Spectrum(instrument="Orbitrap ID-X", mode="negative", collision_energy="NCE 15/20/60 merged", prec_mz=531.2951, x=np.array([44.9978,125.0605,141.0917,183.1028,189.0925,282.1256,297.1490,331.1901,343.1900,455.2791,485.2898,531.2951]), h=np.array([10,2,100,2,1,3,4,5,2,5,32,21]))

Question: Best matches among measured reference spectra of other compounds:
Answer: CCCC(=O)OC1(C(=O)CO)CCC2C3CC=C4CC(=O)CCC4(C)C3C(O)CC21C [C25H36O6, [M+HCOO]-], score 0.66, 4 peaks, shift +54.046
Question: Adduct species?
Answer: [M+HCOO]-
Question: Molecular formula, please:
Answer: C29H42O6
Question: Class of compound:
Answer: Lipids and lipid-like molecules > Steroids and steroid derivatives > Pregnane steroids
Question: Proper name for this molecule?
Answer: Hydrocortisone cypionate
Question: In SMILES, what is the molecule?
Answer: C1CCC(CCC(=O)OCC(=O)C2(O)CCC3C4CCC5=CC(=O)CCC5(C)C4C(O)CC32C)C1
